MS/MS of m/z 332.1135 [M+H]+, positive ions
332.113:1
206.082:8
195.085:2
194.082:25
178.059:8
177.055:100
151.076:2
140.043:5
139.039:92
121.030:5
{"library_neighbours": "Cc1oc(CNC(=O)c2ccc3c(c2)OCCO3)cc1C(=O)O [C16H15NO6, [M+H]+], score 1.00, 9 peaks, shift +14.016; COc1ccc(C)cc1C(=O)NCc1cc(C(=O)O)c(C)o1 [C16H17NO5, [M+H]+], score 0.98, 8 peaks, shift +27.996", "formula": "C17H17NO6", "precursor_ion": "C17H18NO6+", "fragments": "206.082 C11H12NO3+, 194.082 C10H12NO3+, 177.055 C10H9O3+, 139.039 C7H7O3+, 121.030 C7H5O2+", "rdbe": "10", "smiles": "Cc1oc(CNC(=O)c2ccc3c(c2)OCCCO3)cc1C(=O)O", "instrument": "Bruker timsTOF Pro 2", "collision_energy": "20 eV", "ccs": "183.0"}
